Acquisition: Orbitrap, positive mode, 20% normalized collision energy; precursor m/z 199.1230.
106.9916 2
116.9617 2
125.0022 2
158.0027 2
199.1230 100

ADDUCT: [M+H]+
NEUTRAL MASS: 198.1157
FORMULA: C13H14N2
